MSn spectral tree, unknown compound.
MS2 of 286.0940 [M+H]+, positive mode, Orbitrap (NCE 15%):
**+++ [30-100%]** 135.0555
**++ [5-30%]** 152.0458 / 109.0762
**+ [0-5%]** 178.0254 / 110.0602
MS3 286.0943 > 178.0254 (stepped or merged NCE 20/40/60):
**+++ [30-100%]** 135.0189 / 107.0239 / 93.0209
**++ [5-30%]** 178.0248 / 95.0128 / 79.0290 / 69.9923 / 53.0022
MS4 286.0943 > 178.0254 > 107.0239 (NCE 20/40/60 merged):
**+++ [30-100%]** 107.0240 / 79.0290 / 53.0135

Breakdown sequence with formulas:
C13H12N5O3+ -(C6H8N2)-> C7H4N3O3+ -(C2HNO2)-> C5H3N2O+
FORMULA: C13H11N5O3
SMILES: O=C(NCc1ccccn1)Nc1nnc(-c2ccco2)o1
